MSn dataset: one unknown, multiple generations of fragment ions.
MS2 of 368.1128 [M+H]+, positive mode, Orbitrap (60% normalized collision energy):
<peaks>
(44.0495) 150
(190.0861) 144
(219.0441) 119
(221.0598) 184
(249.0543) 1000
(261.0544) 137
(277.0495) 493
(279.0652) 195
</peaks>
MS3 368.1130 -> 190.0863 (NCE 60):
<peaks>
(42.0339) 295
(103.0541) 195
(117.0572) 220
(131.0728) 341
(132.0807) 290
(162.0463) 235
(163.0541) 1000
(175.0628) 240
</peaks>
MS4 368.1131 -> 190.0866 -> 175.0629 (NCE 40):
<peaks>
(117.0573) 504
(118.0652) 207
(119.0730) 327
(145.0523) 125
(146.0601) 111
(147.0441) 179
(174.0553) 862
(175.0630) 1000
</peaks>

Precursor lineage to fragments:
C20H18NO6+ -(C9H6O4)-> C11H12NO2+ -(CH3)-> C10H9NO2+
{"formula": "C20H17NO6", "class": "Phthalide isoquinolines", "name": "bicuculline", "smiles": "CN1CCc2cc3c(cc2C1C1OC(=O)c2c1ccc1c2OCO1)OCO3", "reported_from": "Fumaria parviflora, Fumaria vaillantii, Corydalis sibirica and 44 more"}
